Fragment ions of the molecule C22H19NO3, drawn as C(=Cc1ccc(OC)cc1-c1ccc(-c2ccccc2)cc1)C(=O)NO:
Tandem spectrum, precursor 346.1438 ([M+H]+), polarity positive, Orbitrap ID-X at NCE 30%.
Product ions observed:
**High (>30%)** 313.1232 [C22H17O2+],271.1125 [C20H15O+]
**Mid (5-30%)** 285.1273 [C21H17O+],328.1343 [C22H18NO2+],176.0708 [C10H10NO2+],253.1017 [C20H13+],270.1046 [C20H14O+],269.1208 [C20H15N+]
**Low (<5%)** 300.1392 [C21H18NO+],287.1076,252.0944 [C20H12+],284.1198 [C21H16O+],254.1094 [C20H14+],295.1111 [C22H15O+]
